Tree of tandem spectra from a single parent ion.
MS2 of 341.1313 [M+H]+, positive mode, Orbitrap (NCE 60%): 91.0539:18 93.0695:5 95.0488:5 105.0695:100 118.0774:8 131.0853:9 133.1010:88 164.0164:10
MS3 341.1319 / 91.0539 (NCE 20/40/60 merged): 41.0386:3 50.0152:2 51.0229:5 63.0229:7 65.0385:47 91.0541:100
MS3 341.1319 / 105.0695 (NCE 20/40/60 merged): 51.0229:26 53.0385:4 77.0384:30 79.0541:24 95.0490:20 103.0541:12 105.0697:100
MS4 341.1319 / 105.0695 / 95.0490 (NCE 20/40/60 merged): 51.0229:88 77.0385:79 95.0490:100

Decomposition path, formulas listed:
C19H21N2O2S+, minus C12H14N2O2S gives C7H7+
C19H21N2O2S+, minus C11H12N2O2S gives C8H9+
{"formula": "C19H20N2O2S", "smiles": "CC(C)c1ccc(CNC(=O)CSc2nc3ccccc3o2)cc1"}
